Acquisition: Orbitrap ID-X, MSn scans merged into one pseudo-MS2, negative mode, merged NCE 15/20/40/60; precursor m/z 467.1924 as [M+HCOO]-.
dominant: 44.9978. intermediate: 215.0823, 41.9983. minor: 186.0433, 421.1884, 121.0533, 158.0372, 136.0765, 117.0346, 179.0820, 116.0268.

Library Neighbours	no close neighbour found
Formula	C23H26N4O4
Precursor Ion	C24H27N4O6-
Fragments	215.0823 C12H11N2O2-, 186.0433 C10H6N2O2-, 41.9983 CNO-
Diagnostic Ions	41.9983 = cyanate
Smiles	CCOc1ccc(-c2ccc(=O)n(CCNC(=O)Nc3cc(C)ccc3OC)n2)cc1
